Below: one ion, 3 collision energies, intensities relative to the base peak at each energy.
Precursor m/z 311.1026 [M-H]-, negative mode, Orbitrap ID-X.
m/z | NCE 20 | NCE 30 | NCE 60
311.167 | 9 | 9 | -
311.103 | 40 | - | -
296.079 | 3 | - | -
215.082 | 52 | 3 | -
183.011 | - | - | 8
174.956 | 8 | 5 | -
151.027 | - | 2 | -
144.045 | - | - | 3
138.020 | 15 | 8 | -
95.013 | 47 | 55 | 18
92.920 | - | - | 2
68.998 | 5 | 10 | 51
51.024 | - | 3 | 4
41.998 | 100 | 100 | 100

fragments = 215.082 C12H11N2O2-; 138.020 C6H4NO3-; 95.013 C5H3O2-; 41.998 CNO-
formula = C17H16N2O4
smiles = COc1ccc2[nH]cc(CCNC(=O)c3cc(=O)cco3)c2c1
name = Piromelatine
